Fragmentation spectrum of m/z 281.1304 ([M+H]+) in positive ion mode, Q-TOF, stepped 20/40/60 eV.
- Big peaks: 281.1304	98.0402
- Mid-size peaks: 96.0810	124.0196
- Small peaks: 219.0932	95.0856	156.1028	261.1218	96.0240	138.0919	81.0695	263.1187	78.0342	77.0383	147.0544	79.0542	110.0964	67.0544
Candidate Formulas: C14H17FN2O3 (+2.9 ppm), C12H22FO4P (-3.0 ppm), C14H17F5 (-6.8 ppm), C9H20N4O4S (+9.3 ppm); 24 CHNOPSFCl formulas within 10 ppm
Formula: C14H17FN2O3
Precursor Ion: C14H18FN2O3+
Smiles: O=C(O)CC1CCCN(C(=O)c2ccncc2F)CC1
